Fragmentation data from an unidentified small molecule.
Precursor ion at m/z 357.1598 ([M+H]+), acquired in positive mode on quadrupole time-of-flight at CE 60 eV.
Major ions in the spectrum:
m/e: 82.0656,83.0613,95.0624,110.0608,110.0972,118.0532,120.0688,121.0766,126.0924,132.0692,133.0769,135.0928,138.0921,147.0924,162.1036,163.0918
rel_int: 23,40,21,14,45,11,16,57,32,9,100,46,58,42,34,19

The [M+H]+ assignment implies a neutral mass of 357.1598 - 1.0073 = 356.1525 Da.
67 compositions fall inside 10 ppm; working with C15H24N4O4S (+2.0 ppm; RDBE 6).
Breaking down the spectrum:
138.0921 C8H12NO+, loss of C7H13N3O3S
135.0928 C8H11N2+, loss of C7H14N2O4S
133.0769 C8H9N2+, loss of C7H16N2O4S
121.0766 C7H9N2+, loss of C8H16N2O4S
110.0972 C7H12N+, loss of C8H13N3O4S
Spectrum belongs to N-{[(2S,3R)-1-ethyl-2-(1-methyl-1H-imidazol-2-yl)-6-oxopiperidin-3-yl]methyl}oxetane-3-sulfonamide (C15H24N4O4S); structure given as CCN1C(=O)CCC(CNS(=O)(=O)C2COC2)C1c1nccn1C.
